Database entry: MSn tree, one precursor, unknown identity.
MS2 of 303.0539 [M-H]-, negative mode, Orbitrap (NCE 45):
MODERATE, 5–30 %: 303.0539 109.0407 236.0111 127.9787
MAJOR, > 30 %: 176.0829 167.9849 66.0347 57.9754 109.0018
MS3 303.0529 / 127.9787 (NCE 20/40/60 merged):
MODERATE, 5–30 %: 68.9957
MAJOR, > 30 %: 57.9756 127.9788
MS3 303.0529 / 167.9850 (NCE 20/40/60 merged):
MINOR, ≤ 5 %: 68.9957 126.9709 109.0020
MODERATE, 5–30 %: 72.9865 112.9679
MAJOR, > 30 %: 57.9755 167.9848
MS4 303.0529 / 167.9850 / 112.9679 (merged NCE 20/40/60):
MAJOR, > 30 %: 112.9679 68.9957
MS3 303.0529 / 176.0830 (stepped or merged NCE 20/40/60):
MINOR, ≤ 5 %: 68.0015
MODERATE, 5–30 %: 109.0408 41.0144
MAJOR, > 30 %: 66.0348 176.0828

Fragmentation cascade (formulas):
C11H10F3N4OS-, minus C8H9NO gives C3HF3N3S-, minus CHN3 gives C2F3S-
Formula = C11H11F3N4OS
Smiles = O=C(CCCn1cccc1)Nc1nnc(C(F)(F)F)s1
